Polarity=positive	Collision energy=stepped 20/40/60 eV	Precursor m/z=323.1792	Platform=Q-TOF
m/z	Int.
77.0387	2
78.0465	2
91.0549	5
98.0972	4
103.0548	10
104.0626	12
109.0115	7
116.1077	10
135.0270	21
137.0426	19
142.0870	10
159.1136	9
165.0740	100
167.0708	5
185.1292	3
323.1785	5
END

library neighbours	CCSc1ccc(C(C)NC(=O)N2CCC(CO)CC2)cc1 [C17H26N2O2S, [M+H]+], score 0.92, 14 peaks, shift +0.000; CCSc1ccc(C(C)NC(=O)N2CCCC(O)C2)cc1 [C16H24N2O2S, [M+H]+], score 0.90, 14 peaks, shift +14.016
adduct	[M+H]+
formula	C17H26N2O2S
diagnostic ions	91.0549 = benzyl/tropylium
rdbe	6
groups	alcohol, urea, thioether, benzene ring, piperidine
smiles	CCSc1ccc(C(C)NC(=O)N2CCCC(CO)C2)cc1
